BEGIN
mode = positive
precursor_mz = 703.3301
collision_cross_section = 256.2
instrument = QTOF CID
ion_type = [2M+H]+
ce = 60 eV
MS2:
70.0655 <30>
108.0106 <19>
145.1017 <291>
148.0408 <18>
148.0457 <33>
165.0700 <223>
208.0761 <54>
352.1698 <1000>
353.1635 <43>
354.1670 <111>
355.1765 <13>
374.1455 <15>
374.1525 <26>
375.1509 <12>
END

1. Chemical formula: C17H25N3O3S
2. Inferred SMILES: CS(=O)(=O)N1CC(CNC(=O)NCC2CCCc3ccccc32)C1
